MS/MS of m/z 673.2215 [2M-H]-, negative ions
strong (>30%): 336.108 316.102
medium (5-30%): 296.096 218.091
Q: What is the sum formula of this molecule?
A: C15H14F3N5O
Q: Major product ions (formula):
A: 336.108 C15H13F3N5O-; 316.102 C15H12F2N5O-; 296.096 C15H11FN5O-; 218.091 C9H11F3N3-
Q: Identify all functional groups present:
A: amide, nitrile, piperidine, imidazole, trifluoromethyl
Q: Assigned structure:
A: N#Cc1cc(C(=O)N2CCCC(c3ncc(C(F)(F)F)[nH]3)C2)c[nH]1
Q: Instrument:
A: Bruker timsTOF Pro 2
Q: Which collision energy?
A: 40 eV
Q: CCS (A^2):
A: 257.1
